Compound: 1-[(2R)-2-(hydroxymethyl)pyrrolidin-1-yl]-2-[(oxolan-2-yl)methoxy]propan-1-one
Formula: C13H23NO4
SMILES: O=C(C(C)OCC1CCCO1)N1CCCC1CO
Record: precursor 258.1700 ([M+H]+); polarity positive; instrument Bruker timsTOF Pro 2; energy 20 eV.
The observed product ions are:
**large (above 30% of base peak)** 258.171 [C13H24NO4+]
**medium (5-30%)** 84.082 [C5H10N+]	85.066 [C5H9O+]	102.092 [C5H12NO+]	128.108 [C7H14NO+]	129.092 [C7H13O2+]	156.103 [C8H14NO2+]	174.114 [C8H16NO3+]	240.160 [C13H22NO3+]
CCS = 155.1
